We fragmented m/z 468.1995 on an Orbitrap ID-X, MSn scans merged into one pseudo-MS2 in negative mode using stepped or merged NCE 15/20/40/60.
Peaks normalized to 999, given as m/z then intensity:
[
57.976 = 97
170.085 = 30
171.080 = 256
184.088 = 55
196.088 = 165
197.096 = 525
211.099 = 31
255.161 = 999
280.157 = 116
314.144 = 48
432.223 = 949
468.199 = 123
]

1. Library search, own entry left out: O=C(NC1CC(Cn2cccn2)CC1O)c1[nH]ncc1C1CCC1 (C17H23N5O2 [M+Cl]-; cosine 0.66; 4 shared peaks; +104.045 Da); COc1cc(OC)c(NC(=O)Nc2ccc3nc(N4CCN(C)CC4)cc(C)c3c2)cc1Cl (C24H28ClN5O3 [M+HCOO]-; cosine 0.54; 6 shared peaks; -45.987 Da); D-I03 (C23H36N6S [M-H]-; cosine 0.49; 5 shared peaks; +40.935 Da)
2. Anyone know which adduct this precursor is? [M+Cl]-
3. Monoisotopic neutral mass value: 433.2300
4. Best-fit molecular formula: C25H31N5S
5. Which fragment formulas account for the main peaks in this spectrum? 432.223 C25H30N5S-; 255.161 C15H19N4-; 197.096 C12H11N3-
6. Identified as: 3-[4-METHYL-2-(4-METHYLPIPERAZIN-1-YL)QUINOLIN-6-YL]-1-[2-(3-METHYLPHENYL)ETHYL]THIOUREA
7. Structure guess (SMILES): Cc1cccc(CCNC(=S)Nc2ccc3nc(N4CCN(C)CC4)cc(C)c3c2)c1
